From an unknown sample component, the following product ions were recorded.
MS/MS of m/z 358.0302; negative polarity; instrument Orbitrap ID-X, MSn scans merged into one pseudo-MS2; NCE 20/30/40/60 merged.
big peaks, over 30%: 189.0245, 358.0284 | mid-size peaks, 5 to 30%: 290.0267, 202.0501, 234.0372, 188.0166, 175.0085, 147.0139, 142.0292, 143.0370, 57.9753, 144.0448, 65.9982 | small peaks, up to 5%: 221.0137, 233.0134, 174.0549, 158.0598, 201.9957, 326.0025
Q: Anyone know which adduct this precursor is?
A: [M-H]-
Q: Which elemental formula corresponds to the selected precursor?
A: C18H13ClNO3S-
Q: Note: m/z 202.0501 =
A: C11H8NO3-
Q: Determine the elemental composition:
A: C18H14ClNO3S
Q: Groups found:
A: ester; ketone; methoxy; thioether; benzene ring; aryl chloride
Q: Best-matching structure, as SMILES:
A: COC(=O)C1C(=O)c2ccccc2N=C1SCc1ccccc1Cl
Q: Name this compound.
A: methyl 2-{[(2-chlorophenyl)methyl]sulfanyl}-4-oxo-1,4-dihydroquinoline-3-carboxylate
